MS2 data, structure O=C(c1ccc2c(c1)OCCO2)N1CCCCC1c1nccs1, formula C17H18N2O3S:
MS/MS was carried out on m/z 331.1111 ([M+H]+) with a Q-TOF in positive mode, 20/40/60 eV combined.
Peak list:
163.039	100	C9H7O3+
107.013	17	C6H3O2+
135.045	16	C8H7O2+
331.111	8	C17H19N2O3S+
79.054	2	C6H7+
Ion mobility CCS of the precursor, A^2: 175.3
